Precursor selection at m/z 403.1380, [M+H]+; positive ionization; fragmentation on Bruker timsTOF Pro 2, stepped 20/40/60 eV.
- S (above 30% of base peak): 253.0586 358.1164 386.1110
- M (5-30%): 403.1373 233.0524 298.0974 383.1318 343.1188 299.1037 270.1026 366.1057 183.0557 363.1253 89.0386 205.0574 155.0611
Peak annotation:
386.1110 C20H15F3N3O2+; 383.1318 C20H17F2N4O2+; 358.1164 C19H15F3N3O+; 343.1188 C20H15N4O2+; 298.0974 C19H12N3O+; 270.1026 C18H12N3+; 253.0586 C12H8F3N2O+; 233.0524 C12H7F2N2O+
Neutral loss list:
H3N (ammonia) to 386.1110; FH (hydrogen fluoride) to 383.1318; CH3NO (formamide (or NH3 + CO)) to 358.1164
Molecular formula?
C20H17F3N4O2
Index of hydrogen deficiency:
13
Record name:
N-[4-(carbamoylmethyl)phenyl]-1-(2-methylphenyl)-5-(trifluoromethyl)-1H-pyrazole-4-carboxamide
Structure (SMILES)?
NC(=O)Cc1ccc(NC(=O)c2cnn(-c3ccccc3C)c2C(F)(F)F)cc1
